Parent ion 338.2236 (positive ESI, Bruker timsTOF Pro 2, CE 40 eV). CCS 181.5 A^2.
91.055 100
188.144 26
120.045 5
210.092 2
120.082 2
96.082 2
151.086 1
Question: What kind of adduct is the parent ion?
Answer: [M+H]+
Question: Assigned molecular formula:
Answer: C21H27N3O
Question: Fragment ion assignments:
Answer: 188.144 C13H18N+; 120.045 C7H6NO+; 91.055 C7H7+
Question: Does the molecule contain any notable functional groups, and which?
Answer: amide, tertiary amine, benzene ring, pyridine, piperidine
Question: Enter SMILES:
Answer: c1cccc(CN2CCC(N(C)C(=O)Cc3cccnc3)C(C)C2)c1
